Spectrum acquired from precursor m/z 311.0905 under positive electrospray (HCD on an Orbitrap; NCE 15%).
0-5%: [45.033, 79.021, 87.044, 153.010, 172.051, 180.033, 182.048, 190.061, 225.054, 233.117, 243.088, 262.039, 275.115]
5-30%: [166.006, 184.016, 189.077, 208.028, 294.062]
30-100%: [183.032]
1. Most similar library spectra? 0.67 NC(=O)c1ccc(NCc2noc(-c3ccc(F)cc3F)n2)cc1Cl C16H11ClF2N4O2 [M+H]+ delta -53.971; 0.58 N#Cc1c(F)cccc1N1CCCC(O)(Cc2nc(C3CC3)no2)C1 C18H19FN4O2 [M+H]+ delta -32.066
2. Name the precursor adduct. [M+H]+
3. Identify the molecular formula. C13H15ClN4O3
4. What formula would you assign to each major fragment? 208.028 C9H7ClN3O+, 183.032 C8H8ClN2O+, 166.006 C8H5ClNO+
5. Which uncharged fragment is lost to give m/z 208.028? C4H9NO2
6. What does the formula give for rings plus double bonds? 8
7. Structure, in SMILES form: COCCc1nc(CNc2ccc(Cl)cc2C(N)=O)no1
